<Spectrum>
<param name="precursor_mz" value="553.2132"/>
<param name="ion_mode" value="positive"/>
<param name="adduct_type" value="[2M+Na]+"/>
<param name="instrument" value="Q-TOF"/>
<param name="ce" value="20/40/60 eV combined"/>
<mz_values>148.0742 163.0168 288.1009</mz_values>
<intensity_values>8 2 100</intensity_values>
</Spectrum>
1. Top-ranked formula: C14H16FNO3
2. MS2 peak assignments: 288.1009 C14H16FNNaO3+, 148.0742 C7H11NNaO+
3. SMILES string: CC(CN(C(=O)c1ccccc1F)C1CC1)C(=O)O
